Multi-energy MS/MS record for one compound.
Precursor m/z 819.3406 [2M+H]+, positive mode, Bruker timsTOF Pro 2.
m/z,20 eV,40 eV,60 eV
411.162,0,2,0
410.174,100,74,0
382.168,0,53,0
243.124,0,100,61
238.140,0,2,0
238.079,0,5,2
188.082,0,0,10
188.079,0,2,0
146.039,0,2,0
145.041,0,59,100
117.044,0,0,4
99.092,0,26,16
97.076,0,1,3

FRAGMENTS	410.174 C20H21FN7O2+, 99.092 C5H11N2+
FORMULA	C20H20FN7O2
SMILES	O=C(CN1CCN(C(=O)c2cccc(-n3cnnn3)c2)CC1)Nc1cccc(F)c1
